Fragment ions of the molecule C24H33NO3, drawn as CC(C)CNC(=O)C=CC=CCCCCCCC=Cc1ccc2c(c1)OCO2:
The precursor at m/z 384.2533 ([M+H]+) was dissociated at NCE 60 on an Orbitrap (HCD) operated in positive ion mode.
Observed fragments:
[135.0439:100] / [131.0490:35]
[103.0540:31] / [57.0697:12]
[79.0540:9] / [67.0540:7]
[53.0384:6] / [123.0439:5]
[81.0332:5] / [117.0696:5]
[105.0695:4] / [91.0539:4]
